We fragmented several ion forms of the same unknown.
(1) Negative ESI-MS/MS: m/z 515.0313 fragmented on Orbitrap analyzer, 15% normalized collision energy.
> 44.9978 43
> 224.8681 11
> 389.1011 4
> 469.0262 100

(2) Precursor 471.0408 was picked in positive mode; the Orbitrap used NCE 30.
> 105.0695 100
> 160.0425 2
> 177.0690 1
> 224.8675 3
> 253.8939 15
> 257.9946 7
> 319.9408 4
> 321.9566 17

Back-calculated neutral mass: 470.0331 from 515.0313 as [M+HCOO]-; 470.0335 from 471.0408 as [M+H]+.
Question: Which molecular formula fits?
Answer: C19H23BrN2O3S2
Question: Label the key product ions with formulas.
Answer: from the [M+HCOO]- precursor, 469.0262 C19H22BrN2O3S2-, 389.1011 C19H21N2O3S2-, 224.8681 C4H2BrO2S2-
Question: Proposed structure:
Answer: N(Cc1ccccc1C)C(=O)C1(C)CCN(S(=O)(=O)c2ccc(Br)s2)CC1
Question: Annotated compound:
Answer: 1-[(5-BROMOTHIOPHEN-2-YL)SULFONYL]-4-METHYL-N-[(2-METHYLPHENYL)METHYL]PIPERIDINE-4-CARBOXAMIDE
